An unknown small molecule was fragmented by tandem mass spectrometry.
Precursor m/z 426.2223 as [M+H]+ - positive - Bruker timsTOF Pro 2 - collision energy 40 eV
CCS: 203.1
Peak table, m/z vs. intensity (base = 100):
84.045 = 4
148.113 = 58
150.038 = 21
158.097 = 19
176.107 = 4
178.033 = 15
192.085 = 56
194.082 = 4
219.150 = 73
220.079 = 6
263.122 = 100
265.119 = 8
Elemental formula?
C24H31N3O2S
What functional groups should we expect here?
amide, tertiary amine, thioether, benzene ring
Annotated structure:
c1(C)cc(C)cc(C)c1NC(=O)CN(C)CC(=O)N1CCC(C)Sc2ccccc21
